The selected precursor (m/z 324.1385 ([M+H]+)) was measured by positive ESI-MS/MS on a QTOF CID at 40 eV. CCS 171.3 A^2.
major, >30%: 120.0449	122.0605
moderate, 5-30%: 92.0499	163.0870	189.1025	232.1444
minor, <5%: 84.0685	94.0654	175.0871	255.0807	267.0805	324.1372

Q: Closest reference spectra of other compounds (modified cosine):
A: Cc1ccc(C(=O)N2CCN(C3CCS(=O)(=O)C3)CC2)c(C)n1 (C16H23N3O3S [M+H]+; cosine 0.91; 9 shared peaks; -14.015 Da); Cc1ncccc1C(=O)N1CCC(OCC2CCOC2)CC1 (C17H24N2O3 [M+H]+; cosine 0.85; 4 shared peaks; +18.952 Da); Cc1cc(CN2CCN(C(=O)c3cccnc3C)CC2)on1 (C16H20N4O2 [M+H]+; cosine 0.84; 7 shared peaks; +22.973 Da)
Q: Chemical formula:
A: C15H21N3O3S
Q: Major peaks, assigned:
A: 122.0605 C7H8NO+, 120.0449 C7H6NO+, 92.0499 C6H6N+
Q: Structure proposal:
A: Cc1ccc(C(=O)N2CCN(C3CCS(=O)(=O)C3)CC2)cn1
